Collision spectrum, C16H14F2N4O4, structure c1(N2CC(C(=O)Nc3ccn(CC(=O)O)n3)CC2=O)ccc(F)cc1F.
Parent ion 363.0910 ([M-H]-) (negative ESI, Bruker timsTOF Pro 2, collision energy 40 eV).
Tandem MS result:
mz 96.0562 intens 43 C4H6N3-
mz 98.0251 intens 672 C4H4NO2-
mz 128.0315 intens 26 C6H4F2N-
mz 134.0367 intens 69
mz 135.0441 intens 102
mz 136.0207 intens 53 C7H3FNO-
mz 150.0672 intens 999 C7H8N3O-
mz 162.0361 intens 42 C9H5FNO-
mz 176.0514 intens 22 C10H7FNO-
mz 178.0624 intens 870 C8H8N3O2-
mz 190.0307 intens 29 C10H5FNO2-
mz 190.0605 intens 27 C9H8N3O2-
